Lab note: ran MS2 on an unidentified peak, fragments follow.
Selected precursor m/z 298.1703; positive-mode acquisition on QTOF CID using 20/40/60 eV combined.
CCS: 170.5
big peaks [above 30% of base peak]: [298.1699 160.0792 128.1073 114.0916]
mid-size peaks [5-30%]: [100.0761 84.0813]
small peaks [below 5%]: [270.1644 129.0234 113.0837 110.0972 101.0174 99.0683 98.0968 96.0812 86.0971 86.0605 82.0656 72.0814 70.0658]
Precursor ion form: [M+H]+
Which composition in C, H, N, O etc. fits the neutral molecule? C13H23N5OS
Output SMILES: CC1CN(CCSc2nnnn2C2CCCC2)CCO1
Proper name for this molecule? 4-{2-[(1-cyclopentyl-1H-1,2,3,4-tetrazol-5-yl)sulfanyl]ethyl}-2-methylmorpholine
